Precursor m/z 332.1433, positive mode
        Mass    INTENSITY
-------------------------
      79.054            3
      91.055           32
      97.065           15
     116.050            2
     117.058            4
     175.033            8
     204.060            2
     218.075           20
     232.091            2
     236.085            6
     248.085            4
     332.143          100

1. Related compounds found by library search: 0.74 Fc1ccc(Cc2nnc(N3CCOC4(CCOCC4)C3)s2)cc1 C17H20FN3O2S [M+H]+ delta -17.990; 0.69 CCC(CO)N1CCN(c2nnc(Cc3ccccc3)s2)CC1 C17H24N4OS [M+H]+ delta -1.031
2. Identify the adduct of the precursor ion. [M+H]+
3. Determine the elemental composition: C17H21N3O2S
4. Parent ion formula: C17H22N3O2S+
5. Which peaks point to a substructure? 91.055 = benzyl/tropylium
6. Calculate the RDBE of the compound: 9
7. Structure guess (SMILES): c1ccc(Cc2nnc(N3CCOC(C4CCCO4)C3)s2)cc1
8. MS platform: Bruker timsTOF Pro 2
9. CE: 20/40/60 eV combined
10. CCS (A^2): 176.5
